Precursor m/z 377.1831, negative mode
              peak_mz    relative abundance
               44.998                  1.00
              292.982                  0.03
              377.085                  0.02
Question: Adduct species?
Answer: [M+HCOO]-
Question: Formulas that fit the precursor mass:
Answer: C17H24N4O3 (+0.2 ppm), C14H28ClF3N2O (+2.0 ppm), C13H28F3N2O2P (+2.6 ppm), C15H29N2O4P (-4.8 ppm), C10H21FN10O2 (+4.8 ppm); 15 CHNOPSFCl formulas within 5 ppm
Question: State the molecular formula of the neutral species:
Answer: C17H24N4O3
Question: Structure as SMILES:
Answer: O=C(NC1CCC(O)CC1)N1CCN(C(=O)c2ccccn2)CC1
Question: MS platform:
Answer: Orbitrap ID-X
Question: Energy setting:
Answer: NCE 15%
